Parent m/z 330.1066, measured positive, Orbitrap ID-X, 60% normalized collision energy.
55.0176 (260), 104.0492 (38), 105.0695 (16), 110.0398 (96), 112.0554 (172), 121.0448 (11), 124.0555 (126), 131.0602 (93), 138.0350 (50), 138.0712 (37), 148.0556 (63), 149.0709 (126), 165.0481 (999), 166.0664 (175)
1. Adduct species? [M+H]+
2. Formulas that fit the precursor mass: C9H17F6N3OS (-1.0 ppm), C17H16FN3OS (-1.5 ppm), C8H15F3N7O2P (+5.0 ppm); 32 CHNOPSFCl formulas within 5 ppm
3. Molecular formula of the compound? C17H16FN3OS
4. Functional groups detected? amide, nitrile, thioether, benzene ring, pyridine, aryl fluoride
5. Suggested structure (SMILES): Cc1cc(C)c(C#N)c(SCCC(=O)Nc2ccc(F)cc2)n1
